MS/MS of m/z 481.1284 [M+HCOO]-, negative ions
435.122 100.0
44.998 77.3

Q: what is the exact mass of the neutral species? 436.1302
Formula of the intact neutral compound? C23H21ClN4O3
Annotate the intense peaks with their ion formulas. 435.122 C23H20ClN4O3-
Which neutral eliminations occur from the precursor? CH2O2 (formic acid from the adduct) to 435.122
Canonical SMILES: COc1ccc(C(C)NC(=O)Cn2cccc2-c2nc(-c3cccc(Cl)c3)no2)cc1
Instrument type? Orbitrap ID-X
Which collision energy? NCE 15
